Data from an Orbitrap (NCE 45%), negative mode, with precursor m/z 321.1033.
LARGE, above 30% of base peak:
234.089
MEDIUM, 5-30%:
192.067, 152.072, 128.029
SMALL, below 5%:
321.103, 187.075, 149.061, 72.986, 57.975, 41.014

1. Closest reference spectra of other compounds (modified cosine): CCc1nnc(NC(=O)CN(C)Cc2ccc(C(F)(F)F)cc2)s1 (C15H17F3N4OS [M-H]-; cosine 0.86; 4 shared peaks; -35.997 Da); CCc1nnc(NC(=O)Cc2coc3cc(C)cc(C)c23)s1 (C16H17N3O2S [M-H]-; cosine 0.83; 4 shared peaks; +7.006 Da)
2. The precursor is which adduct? [M-H]-
3. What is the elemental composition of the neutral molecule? C14H18N4O3S
4. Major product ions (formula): 192.067 C10H10NO3-, 152.072 C8H10NO2-, 149.061 C9H9O2-, 128.029 C4H6N3S-, 41.014 CHN2-
5. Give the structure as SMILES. CCc1nnc(NC(=O)CN2C(=O)C3CCCCC3C2=O)s1
